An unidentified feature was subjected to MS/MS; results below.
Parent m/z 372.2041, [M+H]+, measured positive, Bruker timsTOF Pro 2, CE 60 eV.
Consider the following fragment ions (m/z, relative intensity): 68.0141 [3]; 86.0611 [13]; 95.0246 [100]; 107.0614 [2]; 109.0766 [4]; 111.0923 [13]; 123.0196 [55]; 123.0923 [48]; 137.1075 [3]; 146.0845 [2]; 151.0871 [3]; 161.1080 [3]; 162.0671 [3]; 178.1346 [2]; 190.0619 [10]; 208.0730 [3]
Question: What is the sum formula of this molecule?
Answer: C19H25N5O3
Question: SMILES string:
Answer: Cc1nn(C)c(C)c1C1OCCC1NC(=O)c1cnc(OCC2CC2)cn1
